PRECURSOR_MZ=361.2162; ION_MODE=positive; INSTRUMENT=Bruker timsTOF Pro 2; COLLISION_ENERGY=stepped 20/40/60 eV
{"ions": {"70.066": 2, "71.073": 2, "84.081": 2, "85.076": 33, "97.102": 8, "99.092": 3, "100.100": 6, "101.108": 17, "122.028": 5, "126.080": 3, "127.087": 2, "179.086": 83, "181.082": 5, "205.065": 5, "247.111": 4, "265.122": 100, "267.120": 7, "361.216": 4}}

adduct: [M+H]+
candidate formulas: C17H32N2O4S (+1.8 ppm), C12H27F3N6O3 (-2.1 ppm), C13H31F2N4O3P (-3.5 ppm), C20H28F4O (+3.6 ppm), C17H33ClN4S (-7.0 ppm); 38 CHNOPSFCl formulas within 10 ppm
formula: C17H32N2O4S
smiles: C1CCC(OC(CC)C(=O)N2CCN(S(C)(=O)=O)C(C)C2)CC1C
